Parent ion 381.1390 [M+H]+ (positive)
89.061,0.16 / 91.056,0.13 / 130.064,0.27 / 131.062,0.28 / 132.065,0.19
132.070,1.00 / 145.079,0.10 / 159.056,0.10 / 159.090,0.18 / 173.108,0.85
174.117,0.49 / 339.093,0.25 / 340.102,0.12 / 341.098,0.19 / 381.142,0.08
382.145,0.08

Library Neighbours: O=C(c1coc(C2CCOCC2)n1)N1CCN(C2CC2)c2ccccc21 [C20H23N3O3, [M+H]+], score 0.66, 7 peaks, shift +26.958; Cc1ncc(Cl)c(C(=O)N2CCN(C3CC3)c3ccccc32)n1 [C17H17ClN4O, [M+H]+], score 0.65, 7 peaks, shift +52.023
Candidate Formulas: C18H14F2N8 (+2.0 ppm), C20H20N4O2S (+2.7 ppm), C11H22Cl2N10O (-10.0 ppm); 134 CHNOPSFCl formulas within 10 ppm
Formula: C20H20N4O2S
Fragments: 173.108 C11H13N2+; 159.090 C10H11N2+; 130.064 C9H8N+
Groups: aniline nitrogen; sulfonamide; benzene ring; pyrazole
Smiles: O=S(=O)(c1cnn(-c2ccccc2)c1)N1CCN(C2CC2)c2ccccc21
Instrument: Bruker timsTOF Pro 2
Collision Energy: 20/40/60 eV combined
Ccs: 205.9
